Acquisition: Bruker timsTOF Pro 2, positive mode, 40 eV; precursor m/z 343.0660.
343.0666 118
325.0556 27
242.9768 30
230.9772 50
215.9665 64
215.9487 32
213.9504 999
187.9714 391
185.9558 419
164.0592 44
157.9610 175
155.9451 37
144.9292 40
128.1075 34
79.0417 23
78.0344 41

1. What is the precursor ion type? [M+H]+
2. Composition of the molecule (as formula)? C14H19BrN2O3
3. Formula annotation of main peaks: 213.9504 C7H5BrNO2+, 187.9714 C6H7BrNO+, 185.9558 C6H5BrNO+
4. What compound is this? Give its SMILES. Cn1cc(Br)c(C(=O)N2CCC(C)(CO)CC2)cc1=O
